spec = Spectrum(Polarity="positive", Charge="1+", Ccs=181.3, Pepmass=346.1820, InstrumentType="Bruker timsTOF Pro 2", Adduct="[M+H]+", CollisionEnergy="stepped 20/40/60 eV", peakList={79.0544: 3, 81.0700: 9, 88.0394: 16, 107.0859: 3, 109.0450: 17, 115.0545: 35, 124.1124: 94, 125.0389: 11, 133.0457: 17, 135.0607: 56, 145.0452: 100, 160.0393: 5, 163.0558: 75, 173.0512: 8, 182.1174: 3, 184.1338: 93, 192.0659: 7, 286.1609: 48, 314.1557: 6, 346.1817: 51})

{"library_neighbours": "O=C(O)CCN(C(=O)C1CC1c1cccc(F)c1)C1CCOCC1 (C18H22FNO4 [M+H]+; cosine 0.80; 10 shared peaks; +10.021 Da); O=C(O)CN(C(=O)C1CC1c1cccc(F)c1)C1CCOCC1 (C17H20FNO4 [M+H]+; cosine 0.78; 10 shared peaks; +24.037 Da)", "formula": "C20H24FNO3", "fragments": "184.1338 C10H18NO2+; 145.0452 C10H6F+; 124.1124 C8H14N+", "diagnostic_ions": "109.0450 = fluorobenzyl", "smiles": "C12CCCCC1N(C(=O)C1CC1c1ccc(F)cc1)C(C(=O)OC)C2"}
